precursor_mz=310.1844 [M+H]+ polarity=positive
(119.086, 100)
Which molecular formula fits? C17H27NO2S
Can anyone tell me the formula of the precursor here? C17H28NO2S+
Candidate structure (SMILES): CCC(C)(C)NC(=O)C(C)S(=O)Cc1cc(C)ccc1C
Which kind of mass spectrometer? Bruker timsTOF Pro 2
CE: 20 eV
Collision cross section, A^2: 172.9
